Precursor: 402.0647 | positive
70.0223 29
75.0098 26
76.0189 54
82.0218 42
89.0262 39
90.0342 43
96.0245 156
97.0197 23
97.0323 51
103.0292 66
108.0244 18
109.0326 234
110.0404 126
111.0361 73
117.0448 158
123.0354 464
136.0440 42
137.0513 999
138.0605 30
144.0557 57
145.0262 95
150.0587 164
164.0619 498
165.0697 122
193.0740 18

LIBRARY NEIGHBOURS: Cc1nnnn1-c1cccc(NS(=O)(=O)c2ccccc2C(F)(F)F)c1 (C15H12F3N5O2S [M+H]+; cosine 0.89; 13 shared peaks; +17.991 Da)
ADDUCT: [M+H]+
FORMULA: C15H11F4N5O2S
PRECURSOR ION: C15H12F4N5O2S+
FRAGMENTS: 145.0262 C7H4F3+; 144.0557 C8H6N3+; 110.0404 C6H5FN+; 90.0342 C6H4N+
SMILES: Cc1nnnn1-c1ccc(F)c(NS(=O)(=O)c2ccccc2C(F)(F)F)c1
INSTRUMENT: Bruker timsTOF Pro 2
COLLISION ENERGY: 60 eV
CCS: 275.8
